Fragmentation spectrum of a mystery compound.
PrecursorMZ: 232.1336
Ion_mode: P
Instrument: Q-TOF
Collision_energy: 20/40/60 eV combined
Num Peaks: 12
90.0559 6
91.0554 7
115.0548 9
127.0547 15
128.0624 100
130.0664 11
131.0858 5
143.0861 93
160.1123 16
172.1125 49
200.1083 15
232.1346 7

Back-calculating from [M+H-CH3OH]+, 232.1336 + 31.0189 yields a neutral mass of 263.1525 Da.
The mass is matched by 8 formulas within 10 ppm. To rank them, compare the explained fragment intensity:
C15H21NO3 +1.5 ppm, 100%
C9H22N5O2P +5.4 ppm, 98%
C8H18FN7O2 +7.4 ppm, 93%
C12H22FNO4 -2.8 ppm, 27%
In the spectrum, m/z 90.0559 is attributed to C3H8NO2+ from C15H21NO3, which C9H22N5O2P cannot reproduce.
C15H21NO3 was retained as the molecular formula: +1.5 ppm, RDBE 6, best fragment agreement.
Main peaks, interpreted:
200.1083 C13H14NO+, loss of methanol (CH4O)
172.1125 C12H14N+, loss of C2H4O2
160.1123 C11H14N+, loss of C3H4O2
143.0861 C11H11+, loss of C3H7NO2
128.0624 C10H8+, loss of C4H10NO2
Solution: 2,2-dimethoxy-N-(2-methyl-1,2,3,4-tetrahydronaphthalen-1-yl)acetamide (C15H21NO3), SMILES COC(OC)C(=O)NC1c2ccccc2CCC1C.
